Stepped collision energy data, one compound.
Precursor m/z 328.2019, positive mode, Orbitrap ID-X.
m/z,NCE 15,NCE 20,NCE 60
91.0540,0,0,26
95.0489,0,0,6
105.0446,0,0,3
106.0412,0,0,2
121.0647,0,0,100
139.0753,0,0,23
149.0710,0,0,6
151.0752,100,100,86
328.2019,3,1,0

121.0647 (C8H9O+) becomes the base peak at high energy, while 151.0752 (C9H11O2+) holds that role at low energy.
adduct	[M+H]+
fragments	151.0752 C9H11O2+; 139.0753 C8H11O2+; 121.0647 C8H9O+; 91.0540 C7H7+
formula	C19H25N3O2
smiles	COc1ccc(CN2CCN(Cc3ccncc3)CC2)c(OC)c1
name	1-(2,4-dimethoxybenzyl)-4-(pyridin-4-ylmethyl)piperazine
